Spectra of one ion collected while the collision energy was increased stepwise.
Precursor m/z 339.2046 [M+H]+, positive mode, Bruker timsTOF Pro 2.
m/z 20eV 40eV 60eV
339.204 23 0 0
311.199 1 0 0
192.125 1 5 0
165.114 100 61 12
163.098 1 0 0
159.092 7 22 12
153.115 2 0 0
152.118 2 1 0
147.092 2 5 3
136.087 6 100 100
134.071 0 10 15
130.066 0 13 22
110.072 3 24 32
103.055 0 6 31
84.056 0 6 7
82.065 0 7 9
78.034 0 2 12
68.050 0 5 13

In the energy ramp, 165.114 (C8H13N4+) starts as the base peak and 136.087 (C7H10N3+) ends as it.
Q: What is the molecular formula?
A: C17H22N8
Q: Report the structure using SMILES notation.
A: Cc1nc2n(n1)CC(NCc1nnnn1-c1c(C)cccc1C)CC2
